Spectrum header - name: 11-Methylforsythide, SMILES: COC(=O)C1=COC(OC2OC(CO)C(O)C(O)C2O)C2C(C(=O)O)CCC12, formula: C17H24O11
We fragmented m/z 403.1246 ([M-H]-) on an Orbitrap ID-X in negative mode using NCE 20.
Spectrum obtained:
TALL (over 30%):
139.040 241.071 403.122
MEDIUM (5 to 30%):
101.024 147.045 179.071 223.060 371.096
